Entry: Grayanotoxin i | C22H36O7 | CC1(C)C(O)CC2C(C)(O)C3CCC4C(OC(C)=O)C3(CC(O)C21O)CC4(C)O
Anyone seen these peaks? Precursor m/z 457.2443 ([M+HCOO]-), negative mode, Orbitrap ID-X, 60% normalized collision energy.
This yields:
mz,intensity,formula
149.097,999,C10H13O-
297.185,812,C20H25O2-
279.174,732,
369.226,652,C20H33O6-
351.216,639,C20H31O5-
315.195,583,C20H27O3-
57.035,559,C3H5O-
257.154,407,C17H21O2-
44.998,308,CHO2-
59.014,285,C2H3O2-
333.205,259,C20H29O4-
101.061,206,C5H9O2-
259.169,154,C17H23O2-
217.159,128,
241.159,104,
239.144,95,
